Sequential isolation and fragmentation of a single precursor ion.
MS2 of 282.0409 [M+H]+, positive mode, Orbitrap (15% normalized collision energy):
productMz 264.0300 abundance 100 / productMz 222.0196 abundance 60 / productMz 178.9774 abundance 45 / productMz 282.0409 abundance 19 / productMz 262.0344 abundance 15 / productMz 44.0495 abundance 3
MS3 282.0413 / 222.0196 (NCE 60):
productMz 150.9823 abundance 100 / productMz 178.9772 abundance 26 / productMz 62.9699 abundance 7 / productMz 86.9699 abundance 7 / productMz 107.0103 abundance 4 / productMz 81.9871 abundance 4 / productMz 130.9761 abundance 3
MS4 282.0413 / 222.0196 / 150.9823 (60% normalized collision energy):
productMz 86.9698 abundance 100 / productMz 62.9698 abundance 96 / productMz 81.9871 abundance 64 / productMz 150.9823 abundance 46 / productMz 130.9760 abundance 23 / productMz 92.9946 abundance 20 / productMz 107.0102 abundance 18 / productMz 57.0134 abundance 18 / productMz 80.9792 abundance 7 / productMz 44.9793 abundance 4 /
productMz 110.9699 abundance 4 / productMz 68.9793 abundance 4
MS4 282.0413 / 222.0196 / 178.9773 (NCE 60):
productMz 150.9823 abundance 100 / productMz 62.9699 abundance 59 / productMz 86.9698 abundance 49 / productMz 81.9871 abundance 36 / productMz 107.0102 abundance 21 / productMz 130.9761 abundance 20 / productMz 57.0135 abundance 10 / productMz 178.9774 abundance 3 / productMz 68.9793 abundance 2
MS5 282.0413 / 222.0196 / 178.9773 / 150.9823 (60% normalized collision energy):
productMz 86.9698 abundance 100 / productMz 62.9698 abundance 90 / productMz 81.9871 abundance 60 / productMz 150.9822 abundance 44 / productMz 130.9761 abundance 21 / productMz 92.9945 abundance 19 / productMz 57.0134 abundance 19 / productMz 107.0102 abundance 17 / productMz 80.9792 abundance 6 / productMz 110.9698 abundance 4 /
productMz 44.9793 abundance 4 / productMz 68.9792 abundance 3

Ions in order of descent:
C10H11F3NO3S+, minus C2H4O2 gives C8H7F3NOS+, minus C3H5NO gives C5H2F3S+
C10H11F3NO3S+, minus C2H4O2 gives C8H7F3NOS+, minus C2H5N gives C6H2F3OS+, minus CO gives C5H2F3S+
{"formula": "C10H10F3NO3S", "smiles": "C(CN(C)C(=O)c1ccsc1C(F)(F)F)C(=O)O"}
